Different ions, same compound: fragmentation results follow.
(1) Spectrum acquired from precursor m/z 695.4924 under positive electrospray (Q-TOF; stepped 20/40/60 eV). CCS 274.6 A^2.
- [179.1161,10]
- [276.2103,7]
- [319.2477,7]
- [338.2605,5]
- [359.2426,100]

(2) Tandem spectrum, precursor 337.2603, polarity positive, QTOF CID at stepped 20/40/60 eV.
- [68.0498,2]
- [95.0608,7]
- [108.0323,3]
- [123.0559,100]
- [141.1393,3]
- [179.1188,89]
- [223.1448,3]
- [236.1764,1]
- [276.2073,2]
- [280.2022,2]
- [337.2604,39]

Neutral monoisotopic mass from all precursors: 336.2516 from 695.4924 as [2M+Na]+, 336.2530 from 337.2603 as [M+H]+.
Which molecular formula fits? C18H32N4O2. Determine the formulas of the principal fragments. from the [M+H]+ precursor, 179.1188 C10H15N2O+, 141.1393 C8H17N2+, 123.0559 C6H7N2O+, 95.0608 C5H7N2+. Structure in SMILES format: CCc1c(C(=O)N2CC(C)N(CCO)C(C)C2)cnn1CC(C)C. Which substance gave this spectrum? 2-[(2R,6S)-4-[5-ethyl-1-(2-methylpropyl)-1H-pyrazole-4-carbonyl]-2,6-dimethylpiperazin-1-yl]ethan-1-ol.
